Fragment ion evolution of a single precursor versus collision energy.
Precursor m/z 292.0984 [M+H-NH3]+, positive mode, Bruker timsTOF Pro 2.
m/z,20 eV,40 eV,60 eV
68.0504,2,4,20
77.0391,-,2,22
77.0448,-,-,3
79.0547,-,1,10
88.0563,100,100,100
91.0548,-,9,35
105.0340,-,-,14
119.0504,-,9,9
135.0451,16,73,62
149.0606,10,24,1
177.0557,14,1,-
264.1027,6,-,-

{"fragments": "105.0340 C7H5O+; 91.0548 C7H7+; 88.0563 C4H7FN+; 77.0391 C6H5+; 68.0504 C4H6N+", "formula": "C15H17FN2O4", "smiles": "NC(=O)C1CC(F)CN1C(=O)CCc1cccc2c1OCO2"}
